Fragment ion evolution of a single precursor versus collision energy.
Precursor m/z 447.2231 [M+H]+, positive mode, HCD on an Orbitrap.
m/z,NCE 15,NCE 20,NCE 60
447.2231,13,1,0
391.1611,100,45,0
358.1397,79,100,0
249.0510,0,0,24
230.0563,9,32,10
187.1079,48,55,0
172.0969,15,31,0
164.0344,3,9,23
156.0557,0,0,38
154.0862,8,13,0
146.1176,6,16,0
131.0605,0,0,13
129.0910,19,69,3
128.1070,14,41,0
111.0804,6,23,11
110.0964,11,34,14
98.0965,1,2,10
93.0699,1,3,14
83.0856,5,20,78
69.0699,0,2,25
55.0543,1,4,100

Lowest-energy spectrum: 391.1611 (C18H23N4O6+) on top. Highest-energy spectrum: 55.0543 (C4H7+) on top.
Question: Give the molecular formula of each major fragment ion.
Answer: 391.1611 C18H23N4O6+, 358.1397 C18H20N3O5+, 230.0563 C11H8N3O3+, 187.1079 C8H15N2O3+, 172.0969 C8H14NO3+, 156.0557 C9H6N3+, 154.0862 C8H12NO2+, 146.1176 C7H16NO2+
Question: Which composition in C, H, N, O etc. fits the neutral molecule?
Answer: C22H30N4O6
Question: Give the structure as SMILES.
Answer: C(=O)(NCCCCCCC(=O)NO)c1cc(-c2ccc(NC(=O)OC(C)(C)C)cc2)on1
